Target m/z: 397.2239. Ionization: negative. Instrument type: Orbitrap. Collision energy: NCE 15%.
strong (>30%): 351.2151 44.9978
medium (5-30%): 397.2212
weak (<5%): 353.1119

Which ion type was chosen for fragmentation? [M+HCOO]-. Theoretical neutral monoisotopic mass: 352.2250. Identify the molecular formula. C20H32O5. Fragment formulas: 44.9978 CHO2-. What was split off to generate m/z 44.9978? C20H32O5. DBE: 5. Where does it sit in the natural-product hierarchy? Terpenoids / Diterpenoids / Labdane diterpenoids. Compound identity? Sterebin B. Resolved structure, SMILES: C1CC(C)(C)C2C(OC(C)=O)C(O)C(C)(O)C(C=CC(C)=O)C2(C)C1.
